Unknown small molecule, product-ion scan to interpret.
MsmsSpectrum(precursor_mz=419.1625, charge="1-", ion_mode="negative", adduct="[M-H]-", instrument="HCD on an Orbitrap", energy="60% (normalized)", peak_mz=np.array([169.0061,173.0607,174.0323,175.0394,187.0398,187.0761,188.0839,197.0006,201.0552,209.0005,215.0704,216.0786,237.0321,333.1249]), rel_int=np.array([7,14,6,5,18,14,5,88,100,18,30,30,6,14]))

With [M-H]- as the ion type, we get M = 419.1625 + 1.0073 = 420.1698.
83 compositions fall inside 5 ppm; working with C23H29ClO5 (-1.4 ppm; RDBE 9).
Fragment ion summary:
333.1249 C19H22ClO3-, loss of C4H6O2
216.0786 C13H12O3-, loss of C10H16ClO2
215.0704 C13H11O3-, loss of C10H17ClO2
201.0552 C12H9O3-, loss of C11H19ClO2
197.0006 C9H6ClO3-, loss of C14H22O2
187.0761 C12H11O2-, loss of C11H17ClO3
187.0398 C11H7O3-, loss of C12H21ClO2
173.0607 C11H9O2-, loss of C12H19ClO3
169.0061 C8H6ClO2-, loss of C15H22O3
Observed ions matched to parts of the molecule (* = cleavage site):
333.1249 *CC(*)C(C)=CCCC(C)=CCc1c(O)c(Cl)c(C)c(C=O)c1O
216.0786 *CC(C)=CCc1c(O)c(*)c(C)c(C=O)c1O
215.0704 *CC(C)=CCc1c(O)c(*)c(C)c(C=O)c1O
201.0552 *C(C)=CCc1c(O)c(*)c(C)c(C=O)c1O
Into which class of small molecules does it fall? Prenol lipids / Terpene glycosides
It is Ascofuranone, C23H29ClO5; SMILES string CC(=CCc1c(O)c(Cl)c(C)c(C=O)c1O)CCC=C(C)C1CC(=O)C(C)(C)O1.
